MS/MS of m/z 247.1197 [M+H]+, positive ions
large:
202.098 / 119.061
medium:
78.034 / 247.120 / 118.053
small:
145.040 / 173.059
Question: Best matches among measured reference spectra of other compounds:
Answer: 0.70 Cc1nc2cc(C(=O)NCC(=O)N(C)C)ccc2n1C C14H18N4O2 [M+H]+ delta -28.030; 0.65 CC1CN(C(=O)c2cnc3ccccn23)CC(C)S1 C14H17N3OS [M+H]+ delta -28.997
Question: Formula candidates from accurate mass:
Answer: C12H14N4O2 (+3.0 ppm), C12H22OS2 (+4.9 ppm), C7H15ClN8 (+6.5 ppm), C7H14F4N4O (+8.3 ppm), C11H18O6 (+8.5 ppm); 11 CHNOPSFCl formulas within 10 ppm
Question: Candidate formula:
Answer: C12H14N4O2
Question: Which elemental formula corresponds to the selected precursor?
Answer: C12H15N4O2+
Question: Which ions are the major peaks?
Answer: 202.098 C11H12N3O+, 145.040 C8H5N2O+, 119.061 C7H7N2+, 118.053 C7H6N2+
Question: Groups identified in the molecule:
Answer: amide; pyridine; imidazole
Question: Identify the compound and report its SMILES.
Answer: CCC(NC(=O)c1cnc2ccccn12)C(N)=O
Question: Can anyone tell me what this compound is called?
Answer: (2R)-2-({imidazo[1,2-a]pyridin-3-yl}formamido)butanamide
Question: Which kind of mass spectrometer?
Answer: Bruker timsTOF Pro 2
Question: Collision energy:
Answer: stepped 20/40/60 eV
